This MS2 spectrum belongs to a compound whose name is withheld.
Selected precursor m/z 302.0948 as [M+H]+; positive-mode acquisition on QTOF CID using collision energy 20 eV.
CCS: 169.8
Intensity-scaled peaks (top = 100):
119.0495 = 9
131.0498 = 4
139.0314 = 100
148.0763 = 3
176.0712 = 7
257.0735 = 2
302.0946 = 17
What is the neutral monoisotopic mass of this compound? 301.0870
Formula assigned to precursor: C17H17ClNO2+
Q: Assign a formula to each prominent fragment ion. 176.0712 C10H10NO2+, 148.0763 C9H10NO+, 139.0314 C8H8Cl+, 131.0498 C9H7O+, 119.0495 C8H7O+
Can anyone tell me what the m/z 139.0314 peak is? C8H8Cl+
m/z 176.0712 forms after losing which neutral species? C7H7Cl
Molecular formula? C17H16ClNO2
RDBE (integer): 10
Q: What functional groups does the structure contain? amide, benzene ring, aryl chloride
Structure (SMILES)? Cc1ccc(Cl)cc1CNC(=O)C1COc2ccccc21
